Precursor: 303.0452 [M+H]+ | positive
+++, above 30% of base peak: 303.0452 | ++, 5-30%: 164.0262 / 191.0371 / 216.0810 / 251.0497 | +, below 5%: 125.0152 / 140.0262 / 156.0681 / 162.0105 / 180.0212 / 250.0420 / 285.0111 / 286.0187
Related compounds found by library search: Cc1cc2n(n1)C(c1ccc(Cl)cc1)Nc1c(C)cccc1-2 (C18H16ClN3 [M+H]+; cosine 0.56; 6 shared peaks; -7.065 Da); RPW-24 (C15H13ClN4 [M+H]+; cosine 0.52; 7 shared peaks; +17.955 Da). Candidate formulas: C16H12Cl2N2 (+0.6 ppm), C10H13ClF2O6 (+3.5 ppm), C14H11ClN4S (-4.5 ppm); 36 CHNOPSFCl formulas within 5 ppm. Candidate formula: C16H12Cl2N2. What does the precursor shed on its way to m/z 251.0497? ClH3N. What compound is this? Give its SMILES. Nc1nc2cc(Cl)ccc2cc1Cc1ccc(Cl)cc1. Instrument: Orbitrap ID-X. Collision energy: merged NCE 20/45/60.
